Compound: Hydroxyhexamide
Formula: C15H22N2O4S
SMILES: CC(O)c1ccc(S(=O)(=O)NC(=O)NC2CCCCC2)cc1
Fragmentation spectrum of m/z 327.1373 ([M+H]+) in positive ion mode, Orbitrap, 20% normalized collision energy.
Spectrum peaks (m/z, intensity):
83.0855 9
100.1120 11
120.0808 12
121.0648 25
163.0867 100
185.0269 24
202.0534 18
245.0592 34
